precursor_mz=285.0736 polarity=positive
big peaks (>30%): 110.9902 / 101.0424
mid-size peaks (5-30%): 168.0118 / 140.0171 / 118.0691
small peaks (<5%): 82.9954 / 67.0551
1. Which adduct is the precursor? [M+H]+
2. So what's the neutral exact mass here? 284.0653
3. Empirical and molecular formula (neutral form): C12H16N2O2S2
4. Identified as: N-[(thiolan-2-yl)methyl]-2-[(thiophen-2-yl)formamido]acetamide
5. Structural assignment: O=C(CNC(=O)c1cccs1)NCC1CCCS1
6. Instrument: Bruker timsTOF Pro 2
7. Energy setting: stepped 20/40/60 eV
